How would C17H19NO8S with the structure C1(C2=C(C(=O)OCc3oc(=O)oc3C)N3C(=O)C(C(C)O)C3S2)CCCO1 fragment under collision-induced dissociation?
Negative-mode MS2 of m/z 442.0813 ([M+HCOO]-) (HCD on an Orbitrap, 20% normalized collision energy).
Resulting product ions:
(44.9976, 69%) CHO2-,(152.0164, 15%) C7H6NOS-,(180.0653, 21%),(196.0423, 100%) C9H10NO2S-,(222.0213, 20%),(240.0319, 17%),(266.0474, 16%),(352.0471, 53%)
